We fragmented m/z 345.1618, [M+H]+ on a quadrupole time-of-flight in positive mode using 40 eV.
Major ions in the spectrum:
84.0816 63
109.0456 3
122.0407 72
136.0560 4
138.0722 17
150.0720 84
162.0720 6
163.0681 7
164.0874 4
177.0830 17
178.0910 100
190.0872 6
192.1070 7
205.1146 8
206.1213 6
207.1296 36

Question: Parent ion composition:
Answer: C19H22FN2O3+
Question: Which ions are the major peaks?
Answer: 207.1296 C12H16FN2+, 205.1146 C12H14FN2+, 178.0910 C10H11FN2+, 177.0830 C10H10FN2+, 150.0720 C9H9FN+, 138.0722 C8H9FN+, 122.0407 C7H5FN+, 84.0816 C5H10N+
Question: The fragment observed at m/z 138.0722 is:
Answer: C8H9FN+
Question: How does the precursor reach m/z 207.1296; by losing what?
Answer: C7H6O3
Question: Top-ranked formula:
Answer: C19H21FN2O3
Question: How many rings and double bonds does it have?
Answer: 10
Question: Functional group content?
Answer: carboxylic acid, tertiary amine, aniline nitrogen, benzene ring, piperazine, aryl fluoride
Question: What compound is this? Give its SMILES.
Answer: O=C(O)c1ccccc1OCCN1CCN(c2ccccc2F)CC1
Question: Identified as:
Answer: 2-{2-[4-(2-fluorophenyl)piperazin-1-yl]ethoxy}benzoic acid
